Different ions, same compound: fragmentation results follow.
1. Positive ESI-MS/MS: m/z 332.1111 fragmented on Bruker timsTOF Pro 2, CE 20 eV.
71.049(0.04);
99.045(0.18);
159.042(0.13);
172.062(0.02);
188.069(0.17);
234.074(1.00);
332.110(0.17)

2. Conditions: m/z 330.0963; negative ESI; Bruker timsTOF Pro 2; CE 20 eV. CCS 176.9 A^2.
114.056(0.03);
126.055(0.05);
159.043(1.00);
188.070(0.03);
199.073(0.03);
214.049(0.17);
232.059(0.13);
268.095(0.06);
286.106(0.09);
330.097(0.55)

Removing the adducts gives 331.1038 from 332.1111 as [M+H]+; 331.1036 from 330.0963 as [M-H]-.
Question: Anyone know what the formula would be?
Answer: C15H16F3NO4
Question: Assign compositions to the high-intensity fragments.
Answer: from the [M-H]- precursor, 286.106 C14H15F3NO2-; 268.095 C14H13F3NO-; 232.059 C10H9F3NO2-; 214.049 C10H7F3NO-; 159.043 C8H6F3-
Question: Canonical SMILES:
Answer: O=C(O)CN(Cc1ccc(C(F)(F)F)cc1)C(=O)C1CCOC1
